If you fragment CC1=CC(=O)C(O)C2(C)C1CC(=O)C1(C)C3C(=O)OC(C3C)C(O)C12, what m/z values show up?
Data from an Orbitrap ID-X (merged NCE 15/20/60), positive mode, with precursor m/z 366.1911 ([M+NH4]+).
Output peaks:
strong | 349.165 [C19H25O6+]
medium | 123.044 [C7H7O2+], 303.160 [C18H23O4+], 331.154 [C19H23O5+]
weak | 69.033 [C4H5O+], 105.070 [C8H9+], 107.085 [C8H11+], 109.065 [C7H9O+], 133.065 [C9H9O+], 135.080 [C9H11O+], 196.125, 209.096 [C15H13O+], 224.120 [C16H16O+], 285.149 [C18H21O3+], 301.144 [C18H21O4+], 313.144 [C19H21O4+]
